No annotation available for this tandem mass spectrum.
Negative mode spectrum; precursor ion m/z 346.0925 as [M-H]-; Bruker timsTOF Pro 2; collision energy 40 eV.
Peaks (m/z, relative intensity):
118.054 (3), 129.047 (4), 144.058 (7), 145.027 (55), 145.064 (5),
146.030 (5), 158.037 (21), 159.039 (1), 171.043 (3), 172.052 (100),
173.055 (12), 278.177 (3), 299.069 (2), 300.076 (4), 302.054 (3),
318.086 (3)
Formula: C16H12F3N5O
Smiles: n1nncn1-c1ccc(C)c(NC(=O)c2ccc(C(F)(F)F)cc2)c1
Name: N-[2-methyl-5-(1H-1,2,3,4-tetrazol-1-yl)phenyl]-4-(trifluoromethyl)benzamide
